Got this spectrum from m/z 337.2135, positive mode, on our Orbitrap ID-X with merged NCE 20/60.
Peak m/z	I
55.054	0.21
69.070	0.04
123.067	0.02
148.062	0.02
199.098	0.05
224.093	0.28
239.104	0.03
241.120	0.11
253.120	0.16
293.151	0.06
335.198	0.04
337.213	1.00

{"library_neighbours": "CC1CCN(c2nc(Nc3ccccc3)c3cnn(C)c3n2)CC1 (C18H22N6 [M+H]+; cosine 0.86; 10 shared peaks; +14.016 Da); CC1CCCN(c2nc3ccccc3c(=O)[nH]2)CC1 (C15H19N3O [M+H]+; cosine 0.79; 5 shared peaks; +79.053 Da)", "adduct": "[M+H]+", "neutral_mass": "336.2062", "formula": "C19H24N6", "precursor_ion": "C19H25N6+", "smiles": "CC1CC(C)CN(c2nc(Nc3ccccc3)c3cnn(C)c3n2)C1"}
